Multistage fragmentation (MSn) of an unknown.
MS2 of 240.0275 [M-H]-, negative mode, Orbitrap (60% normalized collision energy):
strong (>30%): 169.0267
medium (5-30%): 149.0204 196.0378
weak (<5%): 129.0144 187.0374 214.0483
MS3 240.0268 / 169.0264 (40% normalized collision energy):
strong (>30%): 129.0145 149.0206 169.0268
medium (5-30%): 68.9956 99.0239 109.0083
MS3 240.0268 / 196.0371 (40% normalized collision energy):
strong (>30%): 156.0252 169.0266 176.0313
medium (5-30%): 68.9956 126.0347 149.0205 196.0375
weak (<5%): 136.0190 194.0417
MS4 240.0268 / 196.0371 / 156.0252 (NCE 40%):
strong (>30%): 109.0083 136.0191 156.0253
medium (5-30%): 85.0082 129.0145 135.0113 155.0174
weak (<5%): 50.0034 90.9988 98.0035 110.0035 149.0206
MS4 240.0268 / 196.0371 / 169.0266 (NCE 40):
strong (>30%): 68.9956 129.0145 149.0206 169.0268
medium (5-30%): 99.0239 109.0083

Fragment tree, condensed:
C11H5F3NO2-, minus CO2 gives C10H5F3N-, minus F2H2 gives C10H3FN-
C11H5F3NO2-, minus CO2 gives C10H5F3N-, minus CHN gives C9H4F3-
What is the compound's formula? C11H6F3NO2
Inferred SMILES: O=C(O)c1cncc2c(C(F)(F)F)cccc12
Name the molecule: 8-(Trifluoromethyl)isoquinoline-4-carboxylic acid
